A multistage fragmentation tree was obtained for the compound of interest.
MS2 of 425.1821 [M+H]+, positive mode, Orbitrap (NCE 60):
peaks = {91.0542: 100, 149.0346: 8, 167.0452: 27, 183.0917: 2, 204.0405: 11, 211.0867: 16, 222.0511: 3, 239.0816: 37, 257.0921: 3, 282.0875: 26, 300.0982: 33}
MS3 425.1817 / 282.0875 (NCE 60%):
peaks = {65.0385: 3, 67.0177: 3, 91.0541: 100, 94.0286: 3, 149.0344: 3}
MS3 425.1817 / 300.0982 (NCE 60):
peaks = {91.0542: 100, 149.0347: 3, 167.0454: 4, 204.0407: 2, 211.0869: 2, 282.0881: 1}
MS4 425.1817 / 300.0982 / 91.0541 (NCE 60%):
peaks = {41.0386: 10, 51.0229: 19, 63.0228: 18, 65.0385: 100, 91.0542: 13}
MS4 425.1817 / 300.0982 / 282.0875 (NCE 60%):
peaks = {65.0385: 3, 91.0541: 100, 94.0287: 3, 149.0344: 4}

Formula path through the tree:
C22H25N4O5+, minus C7H13NO2 gives C15H12N3O3+
C22H25N4O5+, minus C7H11NO gives C15H14N3O4+, minus C8H7N3O4 gives C7H7+
C22H25N4O5+, minus C7H11NO gives C15H14N3O4+, minus H2O gives C15H12N3O3+
Formula	C22H24N4O5
Smiles	COC(=O)C1CCN(C(=O)c2cn(C)c3c(=O)n(Cc4ccccc4)c(=O)[nH]c23)CC1
